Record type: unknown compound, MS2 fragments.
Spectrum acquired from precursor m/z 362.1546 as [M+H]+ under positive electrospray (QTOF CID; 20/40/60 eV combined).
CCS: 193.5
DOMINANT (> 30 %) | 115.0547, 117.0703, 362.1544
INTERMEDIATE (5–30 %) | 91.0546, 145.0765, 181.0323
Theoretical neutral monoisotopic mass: 361.1460. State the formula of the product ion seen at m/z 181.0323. C9H9O2S+. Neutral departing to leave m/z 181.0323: C9H15N3O. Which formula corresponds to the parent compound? C18H23N3O3S. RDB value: 9. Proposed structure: O=S(=O)(Nc1nnc(CC2CCCCC2)o1)c1ccc2c(c1)CCC2.
